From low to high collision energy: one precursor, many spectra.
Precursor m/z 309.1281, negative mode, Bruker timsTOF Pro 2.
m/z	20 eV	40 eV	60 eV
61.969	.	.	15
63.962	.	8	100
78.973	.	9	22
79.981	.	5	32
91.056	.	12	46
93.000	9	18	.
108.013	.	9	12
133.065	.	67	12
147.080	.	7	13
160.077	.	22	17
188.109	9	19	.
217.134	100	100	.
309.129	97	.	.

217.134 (C13H17N2O-) dominates at low energy and 63.962 (O2S-) at high energy.
adduct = [M-H]-
formula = C15H22N2O3S
smiles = CCS(=O)(=O)N1CCC(NC(=O)c2cccc(C)c2)CC1
